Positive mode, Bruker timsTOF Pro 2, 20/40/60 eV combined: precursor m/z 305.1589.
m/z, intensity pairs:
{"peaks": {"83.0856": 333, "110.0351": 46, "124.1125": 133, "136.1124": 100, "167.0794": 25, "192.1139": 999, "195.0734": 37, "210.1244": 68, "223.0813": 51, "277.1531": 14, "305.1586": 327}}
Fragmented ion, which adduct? [M+H]+. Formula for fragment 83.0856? C6H11+. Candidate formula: C13H19F3N4O. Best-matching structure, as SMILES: Cc1c(C(=O)NC(C)C(F)(F)F)nnn1CC1CCCC1.
